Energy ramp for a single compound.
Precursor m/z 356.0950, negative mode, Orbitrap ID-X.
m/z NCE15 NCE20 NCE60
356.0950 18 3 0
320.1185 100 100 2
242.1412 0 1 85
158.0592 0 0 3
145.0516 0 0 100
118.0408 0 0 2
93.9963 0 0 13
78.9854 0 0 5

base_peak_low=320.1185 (C14H18N5O2S-); base_peak_high=145.0516 (C7H5N4-)
What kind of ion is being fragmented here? [M+Cl]-
Major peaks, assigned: 320.1185 C14H18N5O2S-, 242.1412 C13H16N5-, 145.0516 C7H5N4-, 93.9963 CH4NO2S-
Molecular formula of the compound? C14H19N5O2S
Molecular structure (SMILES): CS(=O)(=O)N1CCC(CNc2ncnc3cnccc23)CC1
